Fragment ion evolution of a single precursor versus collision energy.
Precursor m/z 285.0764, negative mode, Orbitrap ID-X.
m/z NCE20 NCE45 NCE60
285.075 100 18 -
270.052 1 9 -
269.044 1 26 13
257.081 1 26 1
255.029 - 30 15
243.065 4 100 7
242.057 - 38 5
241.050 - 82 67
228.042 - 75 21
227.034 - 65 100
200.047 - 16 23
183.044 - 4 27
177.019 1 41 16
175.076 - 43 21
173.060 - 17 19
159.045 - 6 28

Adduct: [M-H]-
Formula: C16H14O5
Class: Neoflavans
Name: (4R)-5,7-dihydroxy-4-(4-methoxyphenyl)-3,4-dihydro-2H-1-benzopyran-2-one
Smiles: COc1ccc(C2CC(=O)Oc3cc(O)cc(O)c32)cc1
Reported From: Persicaria perfoliata
